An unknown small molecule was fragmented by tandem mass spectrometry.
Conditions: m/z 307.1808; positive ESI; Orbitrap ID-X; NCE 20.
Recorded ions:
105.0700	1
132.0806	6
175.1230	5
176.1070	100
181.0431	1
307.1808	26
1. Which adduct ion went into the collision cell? [M+H]+
2. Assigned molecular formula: C20H22N2O
3. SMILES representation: Cc1cccc(CC(=O)NCCn2c(C)cc3ccccc32)c1
